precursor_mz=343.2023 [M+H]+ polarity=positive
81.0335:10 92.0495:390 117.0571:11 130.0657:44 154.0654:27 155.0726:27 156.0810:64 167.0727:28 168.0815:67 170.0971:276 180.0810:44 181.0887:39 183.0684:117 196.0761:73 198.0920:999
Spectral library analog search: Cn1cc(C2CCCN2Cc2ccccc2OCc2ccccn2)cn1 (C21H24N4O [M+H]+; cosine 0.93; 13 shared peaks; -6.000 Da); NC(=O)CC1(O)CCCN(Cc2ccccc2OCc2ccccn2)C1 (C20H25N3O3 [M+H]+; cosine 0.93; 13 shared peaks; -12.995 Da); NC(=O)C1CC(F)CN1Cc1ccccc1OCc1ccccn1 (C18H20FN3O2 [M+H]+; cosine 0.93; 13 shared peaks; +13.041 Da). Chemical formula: C20H26N2O3. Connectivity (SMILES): COCC1CC(OC)CN1Cc1ccccc1OCc1ccccn1. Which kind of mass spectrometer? Bruker timsTOF Pro 2. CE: 40 eV. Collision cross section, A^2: 172.7.
